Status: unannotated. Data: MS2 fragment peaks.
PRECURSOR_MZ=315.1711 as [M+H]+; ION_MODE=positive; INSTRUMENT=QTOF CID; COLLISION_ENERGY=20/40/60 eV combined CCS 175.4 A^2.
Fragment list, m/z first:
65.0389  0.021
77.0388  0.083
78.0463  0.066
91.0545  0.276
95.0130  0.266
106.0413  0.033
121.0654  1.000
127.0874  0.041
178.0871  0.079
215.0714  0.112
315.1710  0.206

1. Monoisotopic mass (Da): 314.1630
2. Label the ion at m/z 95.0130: C5H3O2+
3. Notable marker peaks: 91.0545 = benzyl/tropylium, 77.0388 = phenyl
4. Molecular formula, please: C18H22N2O3
5. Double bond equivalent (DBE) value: 9
6. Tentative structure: COc1cccc(CNC2CCN(C(=O)c3ccoc3)CC2)c1
